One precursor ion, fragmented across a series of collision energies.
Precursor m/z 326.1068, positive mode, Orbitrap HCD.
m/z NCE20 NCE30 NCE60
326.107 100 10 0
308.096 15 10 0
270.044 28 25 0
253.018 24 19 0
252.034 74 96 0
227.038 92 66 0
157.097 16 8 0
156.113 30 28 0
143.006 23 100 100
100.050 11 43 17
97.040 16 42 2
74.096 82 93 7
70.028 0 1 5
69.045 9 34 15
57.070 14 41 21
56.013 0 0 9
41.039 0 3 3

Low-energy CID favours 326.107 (C15H18ClFN3O2+), whereas high-energy CID favours 143.006 (C7H5ClF+).
Q: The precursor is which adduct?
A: [M+H]+
Q: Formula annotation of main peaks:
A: 308.096 C15H16ClFN3O+, 270.044 C11H10ClFN3O2+, 253.018 C11H7ClFN2O2+, 252.034 C11H8ClFN3O+, 227.038 C10H9ClFN2O+, 156.113 C7H14N3O+, 143.006 C7H5ClF+, 100.050 C3H6N3O+
Q: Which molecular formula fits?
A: C15H17ClFN3O2
Q: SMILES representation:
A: CCCCNC(=O)Cc1noc(Cc2ccc(F)cc2Cl)n1
